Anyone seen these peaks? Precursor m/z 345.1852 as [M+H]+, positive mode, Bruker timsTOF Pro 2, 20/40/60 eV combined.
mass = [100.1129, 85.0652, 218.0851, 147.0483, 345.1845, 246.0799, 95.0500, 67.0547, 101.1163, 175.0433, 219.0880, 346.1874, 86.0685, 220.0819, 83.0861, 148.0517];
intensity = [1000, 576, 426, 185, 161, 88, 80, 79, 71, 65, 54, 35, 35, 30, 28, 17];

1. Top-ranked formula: C16H28N2O4S
2. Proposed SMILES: CC(NC(=O)C1(S(C)(=O)=O)CCCC1)C(=O)N1CCCCC1C
